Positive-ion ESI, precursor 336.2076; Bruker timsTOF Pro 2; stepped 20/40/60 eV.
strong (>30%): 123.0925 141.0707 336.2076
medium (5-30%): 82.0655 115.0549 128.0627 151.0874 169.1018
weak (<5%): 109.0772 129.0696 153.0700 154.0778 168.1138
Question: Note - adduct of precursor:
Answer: [M+H]+
Question: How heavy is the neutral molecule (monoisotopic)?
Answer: 335.1998
Question: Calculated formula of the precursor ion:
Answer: C21H26N3O+
Question: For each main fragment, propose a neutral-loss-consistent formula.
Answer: 169.1018 C13H13+; 141.0707 C11H9+; 123.0925 C7H11N2+
Question: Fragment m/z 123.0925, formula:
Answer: C7H11N2+
Question: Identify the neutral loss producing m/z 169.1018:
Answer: C8H13N3O
Question: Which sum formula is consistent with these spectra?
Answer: C21H25N3O
Question: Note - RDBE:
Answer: 11
Question: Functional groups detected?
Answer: amide; benzene ring; pyrazole
Question: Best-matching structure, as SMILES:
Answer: Cc1nn(C)c(C)c1CC(=O)NC(C)Cc1ccc2ccccc2c1
